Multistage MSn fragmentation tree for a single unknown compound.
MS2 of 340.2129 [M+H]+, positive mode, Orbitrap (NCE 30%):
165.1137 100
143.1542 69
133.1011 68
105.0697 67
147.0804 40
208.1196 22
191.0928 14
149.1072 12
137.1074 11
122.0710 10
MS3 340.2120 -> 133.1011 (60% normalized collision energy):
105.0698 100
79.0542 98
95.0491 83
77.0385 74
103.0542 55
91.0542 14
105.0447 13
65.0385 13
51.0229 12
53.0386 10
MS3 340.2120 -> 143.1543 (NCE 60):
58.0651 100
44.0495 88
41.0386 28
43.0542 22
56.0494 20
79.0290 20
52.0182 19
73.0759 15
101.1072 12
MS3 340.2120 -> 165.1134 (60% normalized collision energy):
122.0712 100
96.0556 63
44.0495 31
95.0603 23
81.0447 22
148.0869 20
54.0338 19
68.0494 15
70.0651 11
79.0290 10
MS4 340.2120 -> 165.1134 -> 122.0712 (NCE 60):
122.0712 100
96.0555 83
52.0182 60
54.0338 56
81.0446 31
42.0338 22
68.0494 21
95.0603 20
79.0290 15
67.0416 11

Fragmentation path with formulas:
C19H26N5O+ -(C9H13N5O)-> C10H13+
C19H26N5O+ -(C11H13NO)-> C8H13N4+ -(C2H5N)-> C6H8N3+
Which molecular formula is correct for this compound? C19H25N5O. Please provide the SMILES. CCC(NC(=O)N1CCN(c2cccnn2)CC1)c1ccc(C)cc1.
